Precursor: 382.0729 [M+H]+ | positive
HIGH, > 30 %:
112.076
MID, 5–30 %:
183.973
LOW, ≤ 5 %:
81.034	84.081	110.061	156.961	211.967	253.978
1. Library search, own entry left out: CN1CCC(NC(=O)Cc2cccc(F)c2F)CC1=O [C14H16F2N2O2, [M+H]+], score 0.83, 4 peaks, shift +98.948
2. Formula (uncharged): C17H17Cl2N3O3
3. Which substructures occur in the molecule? amide; lactam; benzene ring; aryl chloride
4. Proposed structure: Cc1oc(-c2ccc(Cl)c(Cl)c2)nc1C(=O)NC1CCN(C)C(=O)C1
5. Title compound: 2-(3,4-dichlorophenyl)-5-methyl-N-(1-methyl-2-oxopiperidin-4-yl)-1,3-oxazole-4-carboxamide
6. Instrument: Bruker timsTOF Pro 2
7. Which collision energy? 60 eV
8. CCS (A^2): 196.7
